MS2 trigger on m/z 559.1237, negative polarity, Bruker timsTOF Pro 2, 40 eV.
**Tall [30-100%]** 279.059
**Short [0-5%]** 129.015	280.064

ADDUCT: [2M-H]-
NEUTRAL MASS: 280.0659
FORMULA: C13H10F2N2O3
FRAGMENTS: 279.059 C13H9F2N2O3-
